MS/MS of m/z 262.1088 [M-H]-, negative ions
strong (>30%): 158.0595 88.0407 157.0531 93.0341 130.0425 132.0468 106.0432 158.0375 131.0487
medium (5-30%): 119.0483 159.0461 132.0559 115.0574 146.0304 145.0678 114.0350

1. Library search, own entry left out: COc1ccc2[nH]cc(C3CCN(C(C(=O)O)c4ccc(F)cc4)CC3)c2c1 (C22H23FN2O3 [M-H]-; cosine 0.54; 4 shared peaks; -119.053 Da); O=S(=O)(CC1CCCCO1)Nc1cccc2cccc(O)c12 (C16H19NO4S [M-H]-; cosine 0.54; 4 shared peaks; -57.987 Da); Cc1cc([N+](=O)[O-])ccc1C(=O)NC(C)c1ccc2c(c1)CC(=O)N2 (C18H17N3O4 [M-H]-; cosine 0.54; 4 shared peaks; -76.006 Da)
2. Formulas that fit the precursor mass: C14H17NO4 (+1.2 ppm), C12H22FNS2 (-6.4 ppm), C5H16F3N7S (+7.9 ppm), C12H14FN5O (-8.2 ppm); 14 CHNOPSFCl formulas within 10 ppm
3. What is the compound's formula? C14H17NO4
4. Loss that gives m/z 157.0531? C4H9O3
5. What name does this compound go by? (2R)-2-{[2-(2-methoxyphenyl)cyclopropyl]formamido}propanoic acid
6. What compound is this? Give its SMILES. COc1ccccc1C1CC1C(=O)NC(C)C(=O)O
7. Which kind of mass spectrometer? Bruker timsTOF Pro 2
8. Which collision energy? 60 eV
9. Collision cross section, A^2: 166.1
